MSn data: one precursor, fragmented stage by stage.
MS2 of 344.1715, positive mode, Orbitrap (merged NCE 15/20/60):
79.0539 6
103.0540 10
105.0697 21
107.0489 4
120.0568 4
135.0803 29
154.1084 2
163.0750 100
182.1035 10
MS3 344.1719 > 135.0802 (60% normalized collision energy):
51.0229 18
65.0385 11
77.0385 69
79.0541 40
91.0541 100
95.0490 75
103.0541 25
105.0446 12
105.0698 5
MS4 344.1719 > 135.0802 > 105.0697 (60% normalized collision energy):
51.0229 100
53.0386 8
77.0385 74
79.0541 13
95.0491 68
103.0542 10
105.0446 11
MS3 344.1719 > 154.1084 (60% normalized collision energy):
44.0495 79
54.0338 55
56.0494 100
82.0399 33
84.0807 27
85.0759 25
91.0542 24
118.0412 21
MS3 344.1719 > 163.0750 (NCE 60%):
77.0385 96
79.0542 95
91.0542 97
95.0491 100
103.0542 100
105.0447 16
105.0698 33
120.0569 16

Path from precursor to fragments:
C17H22N5O3+ -(C8H11N5O2)-> C9H11O+ -(CH2O)-> C8H9+
C17H22N5O3+ -(C11H10O3)-> C6H12N5+
C17H22N5O3+ -(C7H11N5O)-> C10H11O2+
adduct: [M+H]+
formula: C17H21N5O3
smiles: COc1ccc2c(c1)C(n1cc(CN3CCNC(=O)C3)nn1)CCO2
